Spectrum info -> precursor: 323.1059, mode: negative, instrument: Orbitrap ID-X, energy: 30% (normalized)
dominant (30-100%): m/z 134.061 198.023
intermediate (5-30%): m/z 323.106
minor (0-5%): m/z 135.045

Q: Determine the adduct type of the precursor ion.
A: [M-H]-
Q: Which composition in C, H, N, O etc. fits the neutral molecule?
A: C15H20N2O4S
Q: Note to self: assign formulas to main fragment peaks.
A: 198.023 C8H8NO3S-
Q: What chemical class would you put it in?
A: Carbonyl compounds
Q: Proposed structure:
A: CC(=O)c1ccc(S(=O)(=O)NC(=O)NC2CCCCC2)cc1
Q: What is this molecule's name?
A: acetohexamide
